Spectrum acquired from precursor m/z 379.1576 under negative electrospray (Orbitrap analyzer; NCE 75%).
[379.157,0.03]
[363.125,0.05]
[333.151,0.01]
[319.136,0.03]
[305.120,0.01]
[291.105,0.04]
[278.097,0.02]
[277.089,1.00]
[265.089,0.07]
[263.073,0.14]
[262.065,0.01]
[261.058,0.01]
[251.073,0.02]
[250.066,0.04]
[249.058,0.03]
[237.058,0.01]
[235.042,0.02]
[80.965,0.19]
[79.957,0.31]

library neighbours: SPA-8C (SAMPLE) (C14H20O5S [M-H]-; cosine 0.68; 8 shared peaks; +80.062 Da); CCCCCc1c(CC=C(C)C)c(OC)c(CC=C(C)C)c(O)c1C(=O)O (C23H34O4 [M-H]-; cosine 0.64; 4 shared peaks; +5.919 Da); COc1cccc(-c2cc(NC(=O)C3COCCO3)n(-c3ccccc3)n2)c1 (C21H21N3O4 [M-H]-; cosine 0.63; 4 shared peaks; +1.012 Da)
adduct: [M-H]-
candidate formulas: C12H24N6O8 (-1.8 ppm), C20H28O5S (-2.3 ppm), C11H27F3N6OS2 (+2.3 ppm), C10H24ClF3N8O2 (-3.7 ppm), C16H29F5S2 (+4.7 ppm); 47 CHNOPSFCl formulas within 5 ppm
formula: C20H28O5S
fragments: 277.089 C15H17O3S-; 80.965 HO3S-; 79.957 O3S-
class: Diterpenoids
smiles: C1CCC(C)(C(=O)O)C2CCc3cc(C(C)C)c(S(=O)(=O)O)cc3C12C
name: Ecabet
